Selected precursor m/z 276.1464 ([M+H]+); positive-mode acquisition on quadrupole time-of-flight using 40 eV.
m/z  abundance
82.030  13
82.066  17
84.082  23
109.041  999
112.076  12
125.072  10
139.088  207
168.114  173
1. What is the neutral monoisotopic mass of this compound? 275.1382
2. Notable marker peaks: 84.082 = tetrahydropyridinium (piperidine type)
3. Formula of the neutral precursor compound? C13H17N5O2
4. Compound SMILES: Cc1noc(C2CCCN(C(=O)c3cn[nH]c3C)C2)n1
